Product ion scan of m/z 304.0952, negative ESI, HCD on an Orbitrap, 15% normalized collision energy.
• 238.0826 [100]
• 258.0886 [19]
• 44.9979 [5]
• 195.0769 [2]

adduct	[M+HCOO]-
formula	C10H14FN3O4
fragments	258.0886 C10H13FN3O4-, 238.0826 C10H12N3O4-
groups	alcohol, pyrimidine
smiles	CC1(F)C(O)C(CO)OC1n1ccc(N)nc1=O
